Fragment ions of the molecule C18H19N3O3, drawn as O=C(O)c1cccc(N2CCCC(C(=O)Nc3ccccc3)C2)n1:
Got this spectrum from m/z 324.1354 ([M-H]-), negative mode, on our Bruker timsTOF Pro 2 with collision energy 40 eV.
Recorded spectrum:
s, 30-100%: 92.050 [C6H6N-] / 119.061 [C7H7N2-] | m, 5-30%: 93.045 [C5H5N2-] | w, 0-5%: 174.092 [C11H12NO-] / 280.143 [C17H18N3O-]
CCS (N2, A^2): 188.8
